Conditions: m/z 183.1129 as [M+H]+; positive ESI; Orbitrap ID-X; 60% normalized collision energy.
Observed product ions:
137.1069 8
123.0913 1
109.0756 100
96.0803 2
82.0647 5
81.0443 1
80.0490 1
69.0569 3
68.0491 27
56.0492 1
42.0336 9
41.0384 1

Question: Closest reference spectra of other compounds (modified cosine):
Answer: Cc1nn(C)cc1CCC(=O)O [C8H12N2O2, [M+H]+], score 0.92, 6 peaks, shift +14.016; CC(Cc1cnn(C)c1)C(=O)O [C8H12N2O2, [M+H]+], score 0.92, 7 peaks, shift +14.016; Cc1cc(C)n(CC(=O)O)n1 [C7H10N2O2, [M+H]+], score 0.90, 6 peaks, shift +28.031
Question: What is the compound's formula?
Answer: C9H14N2O2
Question: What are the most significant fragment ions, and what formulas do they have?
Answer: 137.1069 C8H13N2+, 109.0756 C6H9N2+
Question: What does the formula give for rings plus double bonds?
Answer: 4
Question: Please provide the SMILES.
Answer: CCn1nc(C)c(CC(=O)O)c1C
